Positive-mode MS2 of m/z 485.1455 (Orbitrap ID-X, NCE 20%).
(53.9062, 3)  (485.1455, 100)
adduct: [M+H]+
formula: C24H22F2N4O3S
precursor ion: C24H23F2N4O3S+
